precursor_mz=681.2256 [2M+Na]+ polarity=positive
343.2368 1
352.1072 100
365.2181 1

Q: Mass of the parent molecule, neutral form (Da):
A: 329.1176
Q: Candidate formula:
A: C17H16FN3O3
Q: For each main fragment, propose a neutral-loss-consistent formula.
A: 352.1072 C17H16FN3NaO3+
Q: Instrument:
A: Bruker timsTOF Pro 2
Q: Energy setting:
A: 20 eV
Q: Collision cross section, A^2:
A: 257.7
